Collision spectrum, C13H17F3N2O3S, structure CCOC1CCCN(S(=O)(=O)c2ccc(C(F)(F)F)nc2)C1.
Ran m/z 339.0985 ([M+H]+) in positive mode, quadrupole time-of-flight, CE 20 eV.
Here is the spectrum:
> 30 %: 293.0570. 5–30 %: 239.0098; 295.0554; 339.0989. ≤ 5 %: 128.1078.
